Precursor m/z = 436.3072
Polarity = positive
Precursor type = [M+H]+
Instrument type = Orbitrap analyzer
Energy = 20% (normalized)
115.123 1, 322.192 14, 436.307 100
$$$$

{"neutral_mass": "435.2998", "precursor_ion": "C26H38N5O+", "formula": "C26H37N5O", "name": "3-[6-(AZEPAN-1-YL)PYRIDIN-3-YL]-N-[2-(4-ETHYLPIPERAZIN-1-YL)ETHYL]BENZAMIDE", "smiles": "CCN1CCN(CCNC(=O)c2cccc(-c3ccc(N4CCCCCC4)nc3)c2)CC1"}
